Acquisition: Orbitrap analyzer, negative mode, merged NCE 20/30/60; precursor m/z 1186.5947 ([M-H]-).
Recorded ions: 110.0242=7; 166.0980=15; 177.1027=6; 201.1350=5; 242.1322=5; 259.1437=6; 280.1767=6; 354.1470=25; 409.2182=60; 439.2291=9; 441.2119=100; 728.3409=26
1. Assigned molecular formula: C54H85N13O15S
2. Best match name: Eledoisin
3. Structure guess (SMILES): O=C1CCC(C(=O)N2CCCC2C(=O)NC(CO)C(=O)NC(CCCCN)C(=O)NC(CC(=O)O)C(=O)NC(C)C(=O)NC(Cc2ccccc2)C(=O)NC(C(=O)NCC(=O)NC(CC(C)C)C(=O)NC(CCSC)C(N)=O)C(C)CC)N1
